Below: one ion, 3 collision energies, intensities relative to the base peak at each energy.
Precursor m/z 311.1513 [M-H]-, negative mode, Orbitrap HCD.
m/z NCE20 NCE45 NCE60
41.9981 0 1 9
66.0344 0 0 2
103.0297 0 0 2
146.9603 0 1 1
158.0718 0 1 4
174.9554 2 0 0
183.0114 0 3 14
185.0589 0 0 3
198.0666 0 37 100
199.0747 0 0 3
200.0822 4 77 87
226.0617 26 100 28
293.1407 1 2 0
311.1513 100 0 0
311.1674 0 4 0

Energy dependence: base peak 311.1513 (C17H19N4O2-) at low CE -> 198.0666 (C11H8N3O-) at high CE.
Molecular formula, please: C17H20N4O2. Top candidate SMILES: Cc1nc(-c2cccnc2)[nH]c(=O)c1CC(=O)NC(C)C1CC1.
